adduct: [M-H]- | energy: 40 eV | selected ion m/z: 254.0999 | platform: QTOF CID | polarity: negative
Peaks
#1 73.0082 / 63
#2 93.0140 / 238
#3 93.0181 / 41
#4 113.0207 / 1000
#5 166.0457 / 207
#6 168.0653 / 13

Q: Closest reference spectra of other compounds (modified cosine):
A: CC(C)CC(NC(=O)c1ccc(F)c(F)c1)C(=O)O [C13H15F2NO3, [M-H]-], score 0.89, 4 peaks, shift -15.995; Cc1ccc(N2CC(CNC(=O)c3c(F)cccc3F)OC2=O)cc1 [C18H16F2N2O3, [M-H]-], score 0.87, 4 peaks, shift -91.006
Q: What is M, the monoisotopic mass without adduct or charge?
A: 255.1071
Q: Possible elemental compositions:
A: C13H15F2NO2 (+0.4 ppm), C8H21N3O2S2 (-1.3 ppm), C8H16ClF2N5 (+3.7 ppm), C16H14FNO (+4.8 ppm); 16 CHNOPSFCl formulas within 10 ppm
Q: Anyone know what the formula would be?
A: C13H15F2NO2
Q: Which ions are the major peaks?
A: 166.0457 C9H6F2N-, 113.0207 C6H3F2-, 93.0140 C6H2F-
Q: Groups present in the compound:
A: carboxylic acid, tertiary amine, benzene ring, pyrrolidine, aryl fluoride
Q: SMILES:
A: CC(c1ccc(F)c(F)c1)N1CCC(C(=O)O)C1
Q: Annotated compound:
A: 1-[1-(3,4-difluorophenyl)ethyl]pyrrolidine-3-carboxylic acid
